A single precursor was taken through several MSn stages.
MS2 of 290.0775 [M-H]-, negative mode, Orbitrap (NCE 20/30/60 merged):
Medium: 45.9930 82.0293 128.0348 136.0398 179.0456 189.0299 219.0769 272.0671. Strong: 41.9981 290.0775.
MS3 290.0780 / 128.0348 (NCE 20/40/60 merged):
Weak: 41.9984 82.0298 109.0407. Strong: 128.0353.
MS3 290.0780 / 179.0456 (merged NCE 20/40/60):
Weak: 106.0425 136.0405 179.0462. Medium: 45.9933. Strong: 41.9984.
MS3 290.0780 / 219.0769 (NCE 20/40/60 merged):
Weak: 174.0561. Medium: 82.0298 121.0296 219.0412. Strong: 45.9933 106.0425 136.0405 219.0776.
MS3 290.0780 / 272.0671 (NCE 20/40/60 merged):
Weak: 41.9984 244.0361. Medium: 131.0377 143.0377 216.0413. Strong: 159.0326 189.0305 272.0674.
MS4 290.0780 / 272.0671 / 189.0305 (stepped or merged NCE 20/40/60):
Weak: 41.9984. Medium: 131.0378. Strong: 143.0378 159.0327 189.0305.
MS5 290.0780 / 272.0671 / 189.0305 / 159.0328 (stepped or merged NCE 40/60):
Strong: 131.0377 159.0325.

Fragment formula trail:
C13H12N3O5-, minus C5H5NO2 gives C8H7N2O3-
C13H12N3O5-, minus C2HNO2 gives C11H11N2O3-
C13H12N3O5-, minus H2O gives C13H10N3O4-, minus C4H5NO gives C9H5N2O3-, minus NO gives C9H5NO2-
Elemental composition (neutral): C13H13N3O5
Tentative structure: Cc1c(C(=O)NC2CCC(=O)NC2=O)cccc1[N+](=O)[O-]
